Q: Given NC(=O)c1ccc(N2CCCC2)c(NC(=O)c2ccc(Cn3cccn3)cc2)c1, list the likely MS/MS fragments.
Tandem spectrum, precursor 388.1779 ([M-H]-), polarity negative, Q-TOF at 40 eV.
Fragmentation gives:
67.031:4 157.077:18 160.051:4 202.062:5 230.094:28 316.121:20 342.138:11 388.180:100
